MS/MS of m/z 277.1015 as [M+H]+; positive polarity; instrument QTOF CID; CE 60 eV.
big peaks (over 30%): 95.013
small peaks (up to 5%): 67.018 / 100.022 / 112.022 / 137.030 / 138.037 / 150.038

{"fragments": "100.022 C4H6NS+, 95.013 C5H3O2+", "formula": "C14H16N2O2S", "rdbe": "8", "groups": "amide; piperidine; furan; thiazole", "smiles": "Cc1csc(C2CCCCN2C(=O)c2ccoc2)n1"}
